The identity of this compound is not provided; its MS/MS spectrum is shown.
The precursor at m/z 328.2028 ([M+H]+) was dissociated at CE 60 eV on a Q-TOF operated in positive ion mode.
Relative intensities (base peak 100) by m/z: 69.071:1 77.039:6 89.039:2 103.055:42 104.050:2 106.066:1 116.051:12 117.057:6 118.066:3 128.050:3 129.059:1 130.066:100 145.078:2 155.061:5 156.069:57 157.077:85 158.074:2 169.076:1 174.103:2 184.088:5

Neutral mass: 327.1947. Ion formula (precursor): C19H26N3O2+. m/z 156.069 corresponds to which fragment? C10H8N2+. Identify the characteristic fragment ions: 77.039 = phenyl. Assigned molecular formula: C19H25N3O2. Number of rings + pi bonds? 9. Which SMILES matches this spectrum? CCC(OC1CCCC1)C(=O)NCc1ccccc1-n1ccnc1.
